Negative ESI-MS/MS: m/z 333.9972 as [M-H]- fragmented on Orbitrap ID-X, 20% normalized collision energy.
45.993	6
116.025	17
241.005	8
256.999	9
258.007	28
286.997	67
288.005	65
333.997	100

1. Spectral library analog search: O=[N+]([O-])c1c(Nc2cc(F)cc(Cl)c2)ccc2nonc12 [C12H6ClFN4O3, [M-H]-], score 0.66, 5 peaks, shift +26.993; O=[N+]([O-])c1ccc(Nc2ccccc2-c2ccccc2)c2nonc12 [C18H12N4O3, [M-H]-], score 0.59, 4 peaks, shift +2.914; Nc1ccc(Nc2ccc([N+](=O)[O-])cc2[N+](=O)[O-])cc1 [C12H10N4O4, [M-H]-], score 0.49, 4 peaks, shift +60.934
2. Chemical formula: C12H6ClN5O5
3. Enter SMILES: O=[N+]([O-])c1cc(Nc2ccc3nonc3c2[N+](=O)[O-])ccc1Cl
4. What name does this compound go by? HIF-2alpha-IN-3
